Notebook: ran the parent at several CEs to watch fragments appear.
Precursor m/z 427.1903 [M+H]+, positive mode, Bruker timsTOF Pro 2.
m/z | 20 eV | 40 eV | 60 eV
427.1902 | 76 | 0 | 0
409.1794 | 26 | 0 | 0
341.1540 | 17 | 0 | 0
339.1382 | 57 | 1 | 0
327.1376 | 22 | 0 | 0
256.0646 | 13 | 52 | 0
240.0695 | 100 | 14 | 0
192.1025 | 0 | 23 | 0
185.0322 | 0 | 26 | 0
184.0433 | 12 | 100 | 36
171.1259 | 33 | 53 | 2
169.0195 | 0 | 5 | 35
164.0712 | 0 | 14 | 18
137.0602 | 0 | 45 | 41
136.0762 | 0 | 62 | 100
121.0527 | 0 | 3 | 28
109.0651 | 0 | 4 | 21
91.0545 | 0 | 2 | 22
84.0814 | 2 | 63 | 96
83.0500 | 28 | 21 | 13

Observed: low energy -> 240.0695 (C11H14NO3S+) base peak; high energy -> 136.0762 (C8H10NO+) base peak.
Label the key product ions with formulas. 409.1794 C20H29N2O5S+; 341.1540 C16H25N2O4S+; 339.1382 C16H23N2O4S+; 327.1376 C15H23N2O4S+; 256.0646 C11H14NO4S+; 240.0695 C11H14NO3S+; 192.1025 C11H14NO2+; 184.0433 C8H10NO2S+. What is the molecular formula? C20H30N2O6S. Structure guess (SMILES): CCC(=O)NCc1cc(S(=O)(=O)N2CC(C)(C)OC3(CCOC3)C2)ccc1OC. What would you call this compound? N-{[5-({7,7-dimethyl-2,6-dioxa-9-azaspiro[4.5]decan-9-yl}sulfonyl)-2-methoxyphenyl]methyl}propanamide.
